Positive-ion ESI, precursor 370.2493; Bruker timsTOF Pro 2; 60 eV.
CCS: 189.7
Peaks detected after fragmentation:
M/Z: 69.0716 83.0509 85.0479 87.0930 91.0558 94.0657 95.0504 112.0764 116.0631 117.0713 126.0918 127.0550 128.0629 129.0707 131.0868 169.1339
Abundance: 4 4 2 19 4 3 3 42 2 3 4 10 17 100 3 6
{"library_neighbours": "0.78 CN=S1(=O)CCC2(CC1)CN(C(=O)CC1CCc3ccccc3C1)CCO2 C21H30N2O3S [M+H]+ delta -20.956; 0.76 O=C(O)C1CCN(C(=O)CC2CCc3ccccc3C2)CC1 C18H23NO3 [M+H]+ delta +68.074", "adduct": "[M+H]+", "formula": "C22H31N3O2", "fragments": "129.0707 C10H9+, 112.0764 C6H10NO+, 87.0930 C4H11N2+", "smiles": "O=C1CCC(N2CCN(C(=O)CC3CCc4ccccc4C3)CC2)CCN1"}
